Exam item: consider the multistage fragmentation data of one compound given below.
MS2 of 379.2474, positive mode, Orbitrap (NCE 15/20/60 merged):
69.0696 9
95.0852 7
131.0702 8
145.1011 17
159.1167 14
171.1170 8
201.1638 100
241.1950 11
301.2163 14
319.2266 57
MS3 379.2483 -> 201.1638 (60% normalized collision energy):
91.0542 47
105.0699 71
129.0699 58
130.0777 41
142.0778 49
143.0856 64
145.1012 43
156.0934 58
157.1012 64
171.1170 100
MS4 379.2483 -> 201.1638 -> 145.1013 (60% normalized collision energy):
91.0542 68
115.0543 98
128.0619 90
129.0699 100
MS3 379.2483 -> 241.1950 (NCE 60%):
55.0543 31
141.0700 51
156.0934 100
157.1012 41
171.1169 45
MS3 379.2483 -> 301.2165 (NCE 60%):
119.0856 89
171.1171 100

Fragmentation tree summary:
C22H35O5+ -(C7H14O5)-> C15H21+ -(C4H8)-> C11H13+
C22H35O5+ -(C4H10O5)-> C18H25+
C22H35O5+ -(C2H6O3)-> C20H29O2+
1. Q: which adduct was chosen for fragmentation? [M+H]+
2. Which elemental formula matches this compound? C22H34O5
3. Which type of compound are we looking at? Prenol lipids / Diterpenoids
4. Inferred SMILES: CC(=O)OCC1=CCC2C(C)(C)CCCC2(C)C12CCC(C)(CC(=O)O)O2
5. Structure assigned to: 17-Acetoxygrindelic acid
6. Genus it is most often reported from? Grindelia
